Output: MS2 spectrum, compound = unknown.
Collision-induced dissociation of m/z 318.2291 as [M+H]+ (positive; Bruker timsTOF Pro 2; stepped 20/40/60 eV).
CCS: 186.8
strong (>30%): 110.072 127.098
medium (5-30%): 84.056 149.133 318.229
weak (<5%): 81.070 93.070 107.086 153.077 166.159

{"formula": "C17H27N5O", "smiles": "Cc1nnc(C(C)NC(=O)NCC2C3CC4CC(C3)CC2C4)[nH]1"}
